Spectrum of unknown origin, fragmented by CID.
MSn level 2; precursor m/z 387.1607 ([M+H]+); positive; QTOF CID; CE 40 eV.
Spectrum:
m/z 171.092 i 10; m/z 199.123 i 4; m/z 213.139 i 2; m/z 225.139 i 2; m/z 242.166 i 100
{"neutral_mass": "386.1525", "formula": "C18H22N6O2S", "rdbe": "11", "groups": "sulfonamide; benzene ring; pyrazole", "smiles": "O=S(=O)(c1cnnn1C)N1Cc2cnn(-c3ccccc3)c2CC(C)(C)C1"}
